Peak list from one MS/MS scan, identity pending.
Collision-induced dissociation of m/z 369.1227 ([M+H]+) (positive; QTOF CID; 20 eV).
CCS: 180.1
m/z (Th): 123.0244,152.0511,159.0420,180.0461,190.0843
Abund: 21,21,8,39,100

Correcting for [M+H]+, the parent compound comes out at 369.1227 - 1.0073 = 368.1154 Da.
Candidate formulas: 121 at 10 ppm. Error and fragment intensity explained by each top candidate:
C18H17ClN6O +0.5 ppm, 100%
C13H14F2N8O3 -0.7 ppm, 100%
C17H17N6O2P +1.0 ppm, 100%
C15H17F5N2O3 -1.4 ppm, 100%
C18H16F4N2O2 +1.7 ppm, 100%
Candidates C18H16F4N2O2 and C18H17ClN6O explain the spectrum equally; C18H16F4N2O2 is correct (+1.7 ppm, RDBE 10).
Reading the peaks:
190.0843 C9H11F3N+, loss of C9H6FNO2
180.0461 C9H7FNO2+, loss of C9H10F3N
159.0420 C8H6F3+, loss of C10H11FN2O2
152.0511 C8H7FNO+, loss of C10H10F3NO
123.0244 C7H4FO+, loss of C11H13F3N2O
Substructures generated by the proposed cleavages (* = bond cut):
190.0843 *N(C)Cc1ccc(C(F)(F)F)cc1
180.0461 *C(=O)CNC(=O)c1ccc(F)cc1
159.0420 *Cc1ccc(C(F)(F)F)cc1
152.0511 *CNC(=O)c1ccc(F)cc1
Taken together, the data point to CN(Cc1ccc(C(F)(F)F)cc1)C(=O)CNC(=O)c1ccc(F)cc1 (C18H16F4N2O2).
